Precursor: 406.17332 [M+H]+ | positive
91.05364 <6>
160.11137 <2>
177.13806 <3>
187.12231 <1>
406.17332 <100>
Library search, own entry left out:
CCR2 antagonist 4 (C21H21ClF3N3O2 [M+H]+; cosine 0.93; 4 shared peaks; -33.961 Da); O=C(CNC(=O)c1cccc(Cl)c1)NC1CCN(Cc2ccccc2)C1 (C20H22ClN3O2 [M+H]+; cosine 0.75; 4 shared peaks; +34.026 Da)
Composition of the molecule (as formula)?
C21H22F3N3O2
Interpreted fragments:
177.13806 C11H17N2+, 91.05364 C7H7+
Groups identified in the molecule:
amide; tertiary amine; benzene ring; pyrrolidine; trifluoromethyl
Putative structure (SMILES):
C(=O)(NCC(=O)NC1CCN(Cc2ccccc2)C1)c1cccc(C(F)(F)F)c1
Which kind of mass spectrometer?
Orbitrap ID-X
CE:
NCE 20
